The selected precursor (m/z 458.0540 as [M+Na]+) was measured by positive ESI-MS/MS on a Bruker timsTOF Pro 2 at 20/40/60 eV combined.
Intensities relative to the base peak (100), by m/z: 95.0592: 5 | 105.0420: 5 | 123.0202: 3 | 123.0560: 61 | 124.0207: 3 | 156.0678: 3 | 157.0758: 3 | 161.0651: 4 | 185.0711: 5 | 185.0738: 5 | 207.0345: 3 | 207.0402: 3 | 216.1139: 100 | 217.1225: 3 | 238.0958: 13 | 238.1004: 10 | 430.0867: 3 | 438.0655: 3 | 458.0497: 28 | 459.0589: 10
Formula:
C19H18ClN3O5S
What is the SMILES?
Cc1c(N(C)S(=O)(=O)c2ccc(Cl)c(C(=O)O)c2)c(=O)n(-c2ccccc2)n1C
